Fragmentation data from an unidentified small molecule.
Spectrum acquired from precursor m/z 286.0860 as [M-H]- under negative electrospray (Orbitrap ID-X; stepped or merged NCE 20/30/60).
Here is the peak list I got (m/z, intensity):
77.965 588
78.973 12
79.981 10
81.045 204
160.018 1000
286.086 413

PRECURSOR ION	C11H16N3O4S-
FORMULA	C11H17N3O4S
RDBE	5
GROUPS	carboxylic acid; sulfonamide; pyrazole
SMILES	Cn1cc(S(=O)(=O)NCC2(C(=O)O)CCCC2)cn1
